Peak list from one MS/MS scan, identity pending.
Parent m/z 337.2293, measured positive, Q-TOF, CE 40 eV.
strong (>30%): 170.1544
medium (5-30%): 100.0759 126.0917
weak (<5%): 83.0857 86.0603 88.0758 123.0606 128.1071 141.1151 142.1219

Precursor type [M+H]+; M(neutral) = 337.2293 - 1.0073 = 336.2220 Da.
Considering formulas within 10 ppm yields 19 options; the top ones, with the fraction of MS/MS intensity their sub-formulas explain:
C19H29FN2O2 +2.1 ppm, 98%
C11H28N8O4 -3.9 ppm, 98%
C12H26F2N8O +6.7 ppm, 98%
C19H29FN2O2 and C11H28N8O4 tie on the fragments. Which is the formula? C19H29FN2O2 (+2.1 ppm, RDBE 6).
Candidate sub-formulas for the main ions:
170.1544 C10H20NO+, loss of C9H10FNO
142.1219 C8H16NO+, loss of C11H14FNO
141.1151 C8H15NO+, loss of C11H15FNO
126.0917 C7H12NO+, loss of C12H18FNO
100.0759 C5H10NO+, loss of C14H20FNO; methylene-morpholinium
88.0758 C4H10NO+, loss of C15H20FNO
Bond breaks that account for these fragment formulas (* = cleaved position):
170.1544 *C(C(CC)CC)N1CCOCC1
126.0917 *NC(=O)C(*)C(CC)CC
100.0759 *C(*)N1CCOCC1
88.0758 *N1CCOCC1
Formula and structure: C19H29FN2O2; CCC(CC)C(C(=O)NCc1ccc(F)c(C)c1)N1CCOCC1
